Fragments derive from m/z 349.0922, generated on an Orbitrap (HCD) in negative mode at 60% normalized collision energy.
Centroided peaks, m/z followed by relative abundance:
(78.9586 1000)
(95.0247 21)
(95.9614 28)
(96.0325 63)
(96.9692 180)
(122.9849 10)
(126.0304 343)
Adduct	[M-H]-
Neutral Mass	350.0991
Formula	C11H19N4O7P
Fragments	126.0304 C4H4N3O2-; 96.9692 H2O4P-; 78.9586 O3P-
Name	Dextrorotation nimorazole phosphate ester
Smiles	Cc1ncc([N+](=O)[O-])n1CC(CN1CCOCC1)OP(=O)(O)O
